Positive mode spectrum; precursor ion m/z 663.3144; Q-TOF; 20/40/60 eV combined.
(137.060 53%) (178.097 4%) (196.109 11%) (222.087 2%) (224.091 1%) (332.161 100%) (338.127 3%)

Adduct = [2M+H]+
Formula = C17H21N3O4
Fragments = 332.161 C17H22N3O4+, 196.109 C9H14N3O2+, 178.097 C9H12N3O+, 137.060 C8H9O2+
Smiles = Cc1oc(C)c(C(=O)N2CCCCC2c2[nH]ncc2C(=O)O)c1C
Name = 5-[1-(2,4,5-trimethylfuran-3-carbonyl)piperidin-2-yl]-1H-pyrazole-4-carboxylic acid
